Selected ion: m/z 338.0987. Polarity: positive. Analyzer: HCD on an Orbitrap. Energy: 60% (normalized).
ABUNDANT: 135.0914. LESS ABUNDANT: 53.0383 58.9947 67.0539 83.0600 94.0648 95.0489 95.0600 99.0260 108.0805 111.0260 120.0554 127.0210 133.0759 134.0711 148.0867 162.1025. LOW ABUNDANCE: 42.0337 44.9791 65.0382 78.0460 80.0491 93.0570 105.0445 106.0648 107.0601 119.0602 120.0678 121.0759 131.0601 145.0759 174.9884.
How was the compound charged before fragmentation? [M+H]+
Neutral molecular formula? C15H19N3O2S2
Resolved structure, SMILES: O=S(=O)(c1sc(C)cc1C)N1CCC=C(c2cnn(C)c2)C1
